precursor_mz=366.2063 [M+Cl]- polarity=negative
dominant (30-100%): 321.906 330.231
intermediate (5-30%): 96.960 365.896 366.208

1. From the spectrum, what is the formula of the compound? C18H29N5O
2. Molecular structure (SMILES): C1CCCN1C1CCCN(C(=O)Nc2cnc(C(C)(C)C)nc2)C1
3. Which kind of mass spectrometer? Orbitrap ID-X
4. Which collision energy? 15% (normalized)
